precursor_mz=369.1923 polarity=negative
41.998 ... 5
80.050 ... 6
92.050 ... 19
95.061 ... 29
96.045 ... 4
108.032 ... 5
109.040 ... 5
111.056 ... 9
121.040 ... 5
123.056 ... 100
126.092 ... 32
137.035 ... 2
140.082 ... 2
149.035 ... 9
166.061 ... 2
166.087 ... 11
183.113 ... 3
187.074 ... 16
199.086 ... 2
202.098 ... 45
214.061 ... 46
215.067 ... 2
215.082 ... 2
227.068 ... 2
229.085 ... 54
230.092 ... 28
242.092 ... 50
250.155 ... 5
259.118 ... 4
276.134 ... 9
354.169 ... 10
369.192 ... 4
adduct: [M-H]-
neutral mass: 370.2005
formula: C20H26N4O3
fragments: 242.092 C13H12N3O2-, 230.092 C12H12N3O2-, 229.085 C12H11N3O2-, 214.061 C11H8N3O2-, 202.098 C11H12N3O-, 126.092 C7H12NO-, 123.056 C6H7N2O-, 95.061 C5H7N2-
smiles: Cc1c(NC(=O)CNC(=O)C2CCCCC2)c(=O)n(-c2ccccc2)n1C
instrument: Orbitrap ID-X
collision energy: 30% (normalized)
